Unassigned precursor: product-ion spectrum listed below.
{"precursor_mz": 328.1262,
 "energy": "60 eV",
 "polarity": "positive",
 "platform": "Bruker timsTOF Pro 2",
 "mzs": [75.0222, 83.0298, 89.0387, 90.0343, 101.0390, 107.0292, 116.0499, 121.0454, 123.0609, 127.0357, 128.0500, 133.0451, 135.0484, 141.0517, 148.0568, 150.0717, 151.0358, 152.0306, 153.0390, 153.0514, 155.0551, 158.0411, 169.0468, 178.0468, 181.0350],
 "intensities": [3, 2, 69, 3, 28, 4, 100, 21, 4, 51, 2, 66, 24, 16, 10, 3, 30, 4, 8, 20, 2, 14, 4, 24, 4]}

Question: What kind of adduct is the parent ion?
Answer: [M+H]+
Question: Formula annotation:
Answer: C18H15F2N3O
Question: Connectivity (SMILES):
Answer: c1c(C#N)cccc1CNC(=O)N1CCc2c(F)ccc(F)c2C1
